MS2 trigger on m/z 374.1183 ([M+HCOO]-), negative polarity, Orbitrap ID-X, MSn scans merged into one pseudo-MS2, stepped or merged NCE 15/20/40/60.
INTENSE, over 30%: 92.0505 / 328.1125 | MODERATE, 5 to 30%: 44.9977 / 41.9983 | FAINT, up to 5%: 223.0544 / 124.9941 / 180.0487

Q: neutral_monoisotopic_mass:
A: 329.1198
Q: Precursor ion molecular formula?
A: C18H20N3O4S-
Q: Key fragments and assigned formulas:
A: 328.1125 C17H18N3O2S-, 92.0505 C6H6N-, 41.9983 CNO-
Q: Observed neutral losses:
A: CH2O2 (formic acid from the adduct) to 328.1125
Q: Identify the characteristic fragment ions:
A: 41.9983 = cyanate
Q: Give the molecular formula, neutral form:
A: C17H19N3O2S
Q: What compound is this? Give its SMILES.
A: c1cc(C(=O)NCCc2ccncc2)cnc1OC1CCSC1
Q: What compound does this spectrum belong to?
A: N-(2-(pyridin-4-yl)ethyl)-6-((tetrahydrothiophen-3-yl)oxy)nicotinamide
